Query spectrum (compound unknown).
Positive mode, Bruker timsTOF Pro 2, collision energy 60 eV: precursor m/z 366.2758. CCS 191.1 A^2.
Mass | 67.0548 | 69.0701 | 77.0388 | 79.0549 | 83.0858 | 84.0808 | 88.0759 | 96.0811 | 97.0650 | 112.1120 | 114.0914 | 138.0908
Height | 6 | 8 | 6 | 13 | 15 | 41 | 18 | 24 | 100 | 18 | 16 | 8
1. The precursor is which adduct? [M+H]+
2. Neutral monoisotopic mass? 365.2678
3. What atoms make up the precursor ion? C20H36N3O3+
4. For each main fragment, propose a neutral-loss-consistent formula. 97.0650 C6H9O+; 96.0811 C6H10N+; 84.0808 C5H10N+
5. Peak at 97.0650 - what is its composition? C6H9O+
6. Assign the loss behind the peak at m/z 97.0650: C14H27N3O2
7. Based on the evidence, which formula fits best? C20H35N3O3
8. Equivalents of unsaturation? 5
9. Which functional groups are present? amide; tertiary amine; morpholine
10. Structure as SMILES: O=C(NCC1(N2CCOCC2)CCOCC1)C1CN(C2CCCCC2)C1
